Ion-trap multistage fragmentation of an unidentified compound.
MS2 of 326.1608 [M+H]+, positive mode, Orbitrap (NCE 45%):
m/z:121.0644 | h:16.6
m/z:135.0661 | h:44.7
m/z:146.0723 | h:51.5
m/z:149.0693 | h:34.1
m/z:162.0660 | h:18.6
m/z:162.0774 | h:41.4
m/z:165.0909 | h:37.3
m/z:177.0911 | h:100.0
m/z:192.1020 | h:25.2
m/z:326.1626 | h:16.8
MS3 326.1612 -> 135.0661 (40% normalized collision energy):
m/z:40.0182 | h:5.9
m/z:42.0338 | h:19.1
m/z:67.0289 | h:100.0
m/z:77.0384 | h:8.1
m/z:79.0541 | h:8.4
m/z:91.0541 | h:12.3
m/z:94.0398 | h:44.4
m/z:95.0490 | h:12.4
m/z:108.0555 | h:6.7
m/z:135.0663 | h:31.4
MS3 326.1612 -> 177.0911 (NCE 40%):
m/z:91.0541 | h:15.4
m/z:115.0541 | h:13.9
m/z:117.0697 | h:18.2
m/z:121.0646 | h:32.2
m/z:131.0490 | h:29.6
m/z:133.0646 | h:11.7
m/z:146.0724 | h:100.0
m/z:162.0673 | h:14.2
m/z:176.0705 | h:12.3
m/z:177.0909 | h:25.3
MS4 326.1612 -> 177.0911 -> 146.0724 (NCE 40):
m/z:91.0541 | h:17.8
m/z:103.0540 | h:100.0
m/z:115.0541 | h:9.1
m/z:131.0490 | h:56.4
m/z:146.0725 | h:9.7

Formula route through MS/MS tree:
C17H20N5O2+ -(C11H13NO2)-> C6H7N4+
C17H20N5O2+ -(C6H7N5)-> C11H13O2+ -(CH3O)-> C10H10O+
- So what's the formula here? C17H19N5O2
- 2D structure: c12nnc(C)n1ccnc2N1CCc2cc(OC)c(OC)cc2C1
